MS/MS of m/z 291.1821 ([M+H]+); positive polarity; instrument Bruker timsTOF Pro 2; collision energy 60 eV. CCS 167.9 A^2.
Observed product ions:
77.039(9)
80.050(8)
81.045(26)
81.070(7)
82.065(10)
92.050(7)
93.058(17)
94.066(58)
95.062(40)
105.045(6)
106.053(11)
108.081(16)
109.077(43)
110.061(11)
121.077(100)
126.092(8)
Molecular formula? C15H22N4O2
Deduced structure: CCC1CC(C(=O)N2CCCc3n[nH]cc3C2)CC(=O)N1
